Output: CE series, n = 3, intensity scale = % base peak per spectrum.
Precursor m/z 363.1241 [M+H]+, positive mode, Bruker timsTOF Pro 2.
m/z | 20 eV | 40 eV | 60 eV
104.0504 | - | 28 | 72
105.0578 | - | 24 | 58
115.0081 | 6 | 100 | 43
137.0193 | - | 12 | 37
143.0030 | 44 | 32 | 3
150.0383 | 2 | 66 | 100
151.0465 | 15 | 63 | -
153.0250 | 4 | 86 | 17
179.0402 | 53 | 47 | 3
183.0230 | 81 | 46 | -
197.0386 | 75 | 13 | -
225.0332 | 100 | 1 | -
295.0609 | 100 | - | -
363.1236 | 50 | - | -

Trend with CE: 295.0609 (C10H11N6O3S+) dominant early, 150.0383 (C8H8NS+) dominant late.
Formula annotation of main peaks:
295.0609 C10H11N6O3S+; 225.0332 C9H9N2O3S+; 197.0386 C8H9N2O2S+; 179.0402 C7H7N4S+; 153.0250 C5H5N4S+; 151.0465 C8H9NS+; 150.0383 C8H8NS+; 143.0030 C3H3N4OS+
What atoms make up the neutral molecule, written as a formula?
C15H18N6O3S
Top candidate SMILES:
Cc1ccc(NC(=O)CSc2nnnn2C2CCCC2)cc1[N+](=O)[O-]
